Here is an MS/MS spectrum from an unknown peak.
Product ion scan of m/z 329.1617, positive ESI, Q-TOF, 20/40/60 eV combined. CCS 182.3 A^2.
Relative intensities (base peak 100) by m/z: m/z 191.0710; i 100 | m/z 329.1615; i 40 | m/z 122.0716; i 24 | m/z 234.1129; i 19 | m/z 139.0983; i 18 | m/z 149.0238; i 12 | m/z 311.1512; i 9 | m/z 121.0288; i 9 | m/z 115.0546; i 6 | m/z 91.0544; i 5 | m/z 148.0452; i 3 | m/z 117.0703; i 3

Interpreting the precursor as [M+H]+ gives M = 329.1617 - 1.0073, i.e. 328.1544 Da.
The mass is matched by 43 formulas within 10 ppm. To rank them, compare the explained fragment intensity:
C17H20N4O3 +2.7 ppm, 98%
C14H21FN4O4 -0.8 ppm, 94%
C14H24N4O3S -7.6 ppm, 94%
C15H22F2N4S +3.4 ppm, 90%
C15H25N2O4P -2.3 ppm, 74%
Selected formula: C17H20N4O3 (error +2.7 ppm, RDBE 10).
Consistent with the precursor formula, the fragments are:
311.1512 C17H19N4O2+, loss of water (H2O)
234.1129 C13H16NO3+, loss of C4H5N3
191.0710 C11H11O3+, loss of C6H10N4
149.0238 C8H5O3+, loss of C9H16N4
139.0983 C6H11N4+, loss of C11H10O3
122.0716 C6H8N3+, loss of C11H13NO3
121.0288 C7H5O2+, loss of C10H16N4O
Substructures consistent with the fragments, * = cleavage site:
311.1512 *c1c(C(=O)NCCNc2ncccn2)ccc2c1OC(C)(C)C2
234.1129 *CCNC(=O)c1ccc2c(c1O)OC(C)(C)C2
191.0710 *C(=O)c1ccc2c(c1O)OC(C)(C)C2
139.0983 *NCCNc1ncccn1
The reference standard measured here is 7-hydroxy-2,2-dimethyl-N-{2-[(pyrimidin-2-yl)amino]ethyl}-2,3-dihydro-1-benzofuran-6-carboxamide, C17H20N4O3, CC1(C)Cc2ccc(C(=O)NCCNc3ncccn3)c(O)c2O1.
